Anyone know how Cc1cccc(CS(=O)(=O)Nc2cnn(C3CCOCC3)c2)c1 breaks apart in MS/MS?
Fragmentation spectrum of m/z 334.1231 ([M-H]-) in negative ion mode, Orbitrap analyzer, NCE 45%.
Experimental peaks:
61.9702=16 "NOS-"; 63.9621=100 "O2S-"; 79.9570=6 "O3S-"; 228.0448=2 "C8H10N3O3S-"; 229.0526=18 "C8H11N3O3S-"; 334.1237=2 "C16H20N3O3S-"
